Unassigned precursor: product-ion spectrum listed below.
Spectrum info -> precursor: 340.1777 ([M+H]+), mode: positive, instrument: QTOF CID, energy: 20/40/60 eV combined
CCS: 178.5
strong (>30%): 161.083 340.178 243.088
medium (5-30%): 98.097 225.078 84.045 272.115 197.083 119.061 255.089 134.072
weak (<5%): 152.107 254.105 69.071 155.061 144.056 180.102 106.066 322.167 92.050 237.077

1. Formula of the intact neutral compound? C18H21N5O2
2. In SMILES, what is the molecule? O=C(Nc1ccccc1-c1nnc[nH]1)C1CC(=O)N(C2CCCC2)C1
